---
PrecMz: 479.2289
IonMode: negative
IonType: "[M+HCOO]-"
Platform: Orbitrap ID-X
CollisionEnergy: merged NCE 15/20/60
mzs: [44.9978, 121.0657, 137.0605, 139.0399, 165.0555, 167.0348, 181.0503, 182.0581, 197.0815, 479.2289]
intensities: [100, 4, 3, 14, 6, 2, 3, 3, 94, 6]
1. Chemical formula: C24H34O7
2. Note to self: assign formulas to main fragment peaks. 197.0815 C10H13O4-, 181.0503 C9H9O4-, 165.0555 C9H9O3-, 139.0399 C7H7O3-, 121.0657 C8H9O-
3. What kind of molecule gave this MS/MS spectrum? Lipids and lipid-like molecules > Fatty Acyls > Fatty alcohols
4. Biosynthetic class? Polyketides / Linear polyketides
5. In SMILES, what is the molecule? COc1c(C)c(C(C)(O)C(O)C(C)=CC(C)=CC2(C)OC(C)C3(C)OC23)oc(=O)c1C
6. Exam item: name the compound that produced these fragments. Verrucosidinol
7. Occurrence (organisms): Penicillium aurantiogriseum
